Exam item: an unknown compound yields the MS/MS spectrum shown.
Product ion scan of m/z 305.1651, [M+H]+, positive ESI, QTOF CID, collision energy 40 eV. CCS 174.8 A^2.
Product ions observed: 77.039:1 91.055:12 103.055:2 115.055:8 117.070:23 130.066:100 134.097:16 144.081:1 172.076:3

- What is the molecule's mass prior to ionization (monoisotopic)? 304.1576
- The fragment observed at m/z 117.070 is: C9H9+
- What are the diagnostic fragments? 130.066 = indolylmethyl (quinolinium); 91.055 = benzyl/tropylium
- Identify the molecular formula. C20H20N2O
- Please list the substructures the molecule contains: amide; benzene ring; indole
- Compound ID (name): 3-(1H-indol-3-yl)-N-(2-phenylcyclopropyl)propanamide
- Candidate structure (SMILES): O=C(CCc1c[nH]c2ccccc12)NC1CC1c1ccccc1
